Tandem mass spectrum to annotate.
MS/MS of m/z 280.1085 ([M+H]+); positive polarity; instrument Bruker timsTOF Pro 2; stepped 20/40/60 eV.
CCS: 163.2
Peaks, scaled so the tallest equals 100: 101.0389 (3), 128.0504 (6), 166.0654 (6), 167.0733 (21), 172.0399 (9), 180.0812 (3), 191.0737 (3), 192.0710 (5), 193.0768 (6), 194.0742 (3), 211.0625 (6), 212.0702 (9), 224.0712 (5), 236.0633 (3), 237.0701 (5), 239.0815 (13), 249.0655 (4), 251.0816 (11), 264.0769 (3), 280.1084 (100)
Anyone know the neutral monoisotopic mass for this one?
279.1008
Formula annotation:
C16H13N3O2
Moieties:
carboxylic acid; benzene ring; pyridine; pyrazole
Compound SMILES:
Cn1cc(C=Cc2ccc3cc(C(=O)O)ccc3n2)cn1
